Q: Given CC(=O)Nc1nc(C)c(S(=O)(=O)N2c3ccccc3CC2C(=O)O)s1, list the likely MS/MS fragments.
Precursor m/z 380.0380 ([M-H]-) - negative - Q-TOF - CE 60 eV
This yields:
70.997 17
83.026 37
116.051 86 C8H6N-
118.066 41 C8H8N-
162.056 100 C9H8NO2-
